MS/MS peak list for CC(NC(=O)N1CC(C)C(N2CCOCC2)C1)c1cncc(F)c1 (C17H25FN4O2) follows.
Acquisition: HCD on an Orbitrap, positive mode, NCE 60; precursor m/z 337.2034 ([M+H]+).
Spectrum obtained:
55.054; I=97 C4H7+ / 67.054; I=109 C5H7+ / 84.080; I=879 C5H10N+ / 86.060; I=149 C4H8NO+ / 88.075; I=133 C4H10NO+ / 100.075; I=1000 C5H10NO+ / 112.075; I=250 C6H10NO+ / 124.055; I=402 C7H7FN+ / 129.102; I=208 C6H13N2O+ / 154.122; I=115 C9H16NO+ / 155.081; I=554 C7H11N2O2+ / 167.061; I=170 C8H8FN2O+
